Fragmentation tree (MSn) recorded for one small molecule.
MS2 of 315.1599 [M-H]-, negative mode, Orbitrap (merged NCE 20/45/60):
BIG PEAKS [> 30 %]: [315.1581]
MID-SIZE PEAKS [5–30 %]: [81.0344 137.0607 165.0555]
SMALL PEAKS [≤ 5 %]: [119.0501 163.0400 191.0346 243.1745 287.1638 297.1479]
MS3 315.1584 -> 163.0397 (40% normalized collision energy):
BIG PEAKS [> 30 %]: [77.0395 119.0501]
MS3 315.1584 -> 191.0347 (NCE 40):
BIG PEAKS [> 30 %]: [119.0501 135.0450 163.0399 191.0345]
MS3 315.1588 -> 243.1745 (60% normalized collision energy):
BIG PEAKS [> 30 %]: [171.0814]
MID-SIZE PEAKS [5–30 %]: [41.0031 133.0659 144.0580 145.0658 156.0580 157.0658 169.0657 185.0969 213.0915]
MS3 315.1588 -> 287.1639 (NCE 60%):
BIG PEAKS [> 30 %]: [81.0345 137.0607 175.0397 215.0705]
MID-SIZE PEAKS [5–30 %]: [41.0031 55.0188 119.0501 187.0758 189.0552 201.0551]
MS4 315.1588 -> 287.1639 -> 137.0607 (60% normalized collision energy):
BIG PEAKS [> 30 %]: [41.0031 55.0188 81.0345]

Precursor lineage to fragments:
C19H23O4- -(C10H16O)-> C9H7O3-
C19H23O4- -(C9H16)-> C10H7O4-
C19H23O4- -(C2O3)-> C17H23O-
C19H23O4- -(CO)-> C18H23O3- -(C10H14O)-> C8H9O2-
- Proposed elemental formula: C19H24O4
- Which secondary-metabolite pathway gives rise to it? Polyketides / Aromatic polyketides
- Structure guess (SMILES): CCC(C)C=C(C)C=CC(=O)Cc1cc(O)c(C)c(O)c1C=O
- Name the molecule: 6-[(3E,5E,7S)-5,7-dimethyl-2-oxonona-3,5-dienyl]-2,4-dihydroxy-3-methylbenzaldehyde
